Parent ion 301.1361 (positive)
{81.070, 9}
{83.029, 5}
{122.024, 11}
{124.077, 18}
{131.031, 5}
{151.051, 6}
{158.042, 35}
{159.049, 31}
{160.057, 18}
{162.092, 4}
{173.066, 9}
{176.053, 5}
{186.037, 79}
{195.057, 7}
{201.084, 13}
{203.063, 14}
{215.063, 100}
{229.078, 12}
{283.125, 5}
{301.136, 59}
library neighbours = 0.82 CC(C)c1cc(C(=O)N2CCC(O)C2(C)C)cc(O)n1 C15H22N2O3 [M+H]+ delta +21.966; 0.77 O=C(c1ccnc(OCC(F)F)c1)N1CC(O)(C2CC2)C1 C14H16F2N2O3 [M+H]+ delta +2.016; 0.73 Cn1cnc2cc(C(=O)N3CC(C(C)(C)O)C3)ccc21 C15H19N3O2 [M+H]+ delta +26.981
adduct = [M+H]+
formula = C14H18F2N2O3
fragments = 215.063 C9H9F2N2O2+, 186.037 C8H6F2NO2+, 160.057 C7H8F2NO+, 159.049 C7H7F2NO+, 158.042 C7H6F2NO+
rdbe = 6
smiles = CC1(C)C(O)CCN1C(=O)c1ccnc(OCC(F)F)c1
instrument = Bruker timsTOF Pro 2
collision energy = 40 eV
ccs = 171.5
